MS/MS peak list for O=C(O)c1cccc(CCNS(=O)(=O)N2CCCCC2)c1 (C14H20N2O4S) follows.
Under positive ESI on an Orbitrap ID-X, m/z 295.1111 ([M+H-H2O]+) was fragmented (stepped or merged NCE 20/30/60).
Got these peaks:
295.1095 27 C14H19N2O3S+
105.0695 48 C8H9+
98.0597 26
84.0805 100 C5H10N+
83.0727 62 C5H9N+
79.0209 45
56.0492 24 C3H6N+
